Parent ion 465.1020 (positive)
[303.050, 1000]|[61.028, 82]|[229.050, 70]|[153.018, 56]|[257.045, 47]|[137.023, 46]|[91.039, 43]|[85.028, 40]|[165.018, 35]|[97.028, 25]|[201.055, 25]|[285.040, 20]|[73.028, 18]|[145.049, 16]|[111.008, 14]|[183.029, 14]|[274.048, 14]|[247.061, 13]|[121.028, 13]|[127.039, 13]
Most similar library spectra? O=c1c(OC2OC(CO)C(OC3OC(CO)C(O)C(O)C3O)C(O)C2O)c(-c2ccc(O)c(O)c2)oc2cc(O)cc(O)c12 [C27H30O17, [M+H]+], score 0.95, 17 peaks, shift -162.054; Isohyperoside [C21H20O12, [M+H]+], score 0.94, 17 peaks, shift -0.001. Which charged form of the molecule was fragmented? [M+H]+. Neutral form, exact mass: 464.0955. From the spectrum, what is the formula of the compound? C21H20O12. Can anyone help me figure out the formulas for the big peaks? 303.050 C15H11O7+, 257.045 C14H9O5+, 165.018 C8H5O4+, 153.018 C7H5O4+, 91.039 C3H7O3+, 85.028 C4H5O2+, 61.028 C2H5O2+. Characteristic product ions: 153.018 = flavonoid A-ring RDA ion (1,3A+). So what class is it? Phenylpropanoids and polyketides > Flavonoids > Flavonoid glycosides. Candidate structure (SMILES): O=c1c(OC2OC(CO)C(O)C(O)C2O)c(-c2ccc(O)c(O)c2)oc2cc(O)cc(O)c12. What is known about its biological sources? Hypericum perforatum, Malus pumila, Malus domestica, Crataegus monogyna, among others. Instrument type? Orbitrap ID-X. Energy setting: stepped or merged NCE 15/20/60.
